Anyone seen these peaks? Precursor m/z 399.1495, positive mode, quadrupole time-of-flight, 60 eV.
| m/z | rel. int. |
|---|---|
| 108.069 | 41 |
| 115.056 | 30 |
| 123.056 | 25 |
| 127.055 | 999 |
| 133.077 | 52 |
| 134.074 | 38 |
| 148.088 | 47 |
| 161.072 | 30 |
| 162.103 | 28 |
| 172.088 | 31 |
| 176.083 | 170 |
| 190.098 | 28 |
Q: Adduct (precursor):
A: [M+H]+
Q: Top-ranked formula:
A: C20H22N4O3S
Q: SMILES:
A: Cn1cc(C(N)=O)c(C2CCCN(S(=O)(=O)c3cccc4ccccc34)C2)n1
